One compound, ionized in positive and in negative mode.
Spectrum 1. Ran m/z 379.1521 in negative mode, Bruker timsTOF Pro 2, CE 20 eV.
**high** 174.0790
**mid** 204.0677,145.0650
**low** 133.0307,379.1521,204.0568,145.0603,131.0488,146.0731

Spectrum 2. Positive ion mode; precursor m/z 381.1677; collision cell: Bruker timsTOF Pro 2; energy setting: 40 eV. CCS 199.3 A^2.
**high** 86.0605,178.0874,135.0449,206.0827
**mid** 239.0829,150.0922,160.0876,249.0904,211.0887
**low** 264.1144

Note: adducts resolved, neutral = 380.1594 from 379.1521 as [M-H]-, 380.1604 from 381.1677 as [M+H]+.
{"formula": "C19H20N6O3", "fragments": "from the [M+H]+ precursor, 206.0827 C11H12NO3+, 178.0874 C10H12NO2+, 150.0922 C9H12NO+, 135.0449 C8H7O2+, 86.0605 C4H8NO+", "smiles": "Cc1nnnn1-c1cccc(NC(=O)c2ccccc2OCC(=O)N(C)C)c1", "name": "2-[(dimethylcarbamoyl)methoxy]-N-[3-(5-methyl-1H-1,2,3,4-tetrazol-1-yl)phenyl]benzamide"}
